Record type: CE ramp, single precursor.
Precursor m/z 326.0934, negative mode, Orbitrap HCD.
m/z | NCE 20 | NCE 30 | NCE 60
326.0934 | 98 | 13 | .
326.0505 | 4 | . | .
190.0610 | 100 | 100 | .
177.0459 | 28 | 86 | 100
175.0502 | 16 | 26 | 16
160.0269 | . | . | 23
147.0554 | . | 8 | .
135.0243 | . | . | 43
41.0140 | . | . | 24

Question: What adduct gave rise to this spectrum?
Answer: [M-H]-
Question: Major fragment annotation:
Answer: 190.0610 C9H8N3O2-, 175.0502 C9H7N2O2-, 41.0140 CHN2-
Question: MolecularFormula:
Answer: C17H14FN3O3
Question: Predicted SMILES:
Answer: COc1cccc(-c2nnc(NC(=O)Cc3ccc(F)cc3)o2)c1
